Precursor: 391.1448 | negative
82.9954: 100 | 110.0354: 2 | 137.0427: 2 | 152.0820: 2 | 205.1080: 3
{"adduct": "[M+HCOO]-", "formula": "C17H22N4O2S", "precursor_ion": "C18H23N4O4S-", "groups": "amide, piperidine, thiophene, pyrazole", "smiles": "CC(C)n1nccc1C(=O)N1CCC(NC(=O)c2ccsc2)CC1", "instrument": "Bruker timsTOF Pro 2", "collision_energy": "60 eV", "ccs": "204.3"}
